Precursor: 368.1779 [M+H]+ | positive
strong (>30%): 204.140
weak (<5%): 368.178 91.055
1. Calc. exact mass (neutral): 367.1696
2. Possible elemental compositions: C23H26ClNO (+0.9 ppm), C21H22FN3O2 (+2.8 ppm), C14H30N3O4PS (+3.2 ppm); 56 CHNOPSFCl formulas within 10 ppm
3. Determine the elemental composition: C21H22FN3O2
4. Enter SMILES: Fc1ccccc1-c1noc(CN(Cc2ccccc2)CC2CCCO2)n1
5. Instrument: Bruker timsTOF Pro 2
6. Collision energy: 20 eV
7. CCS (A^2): 187.2
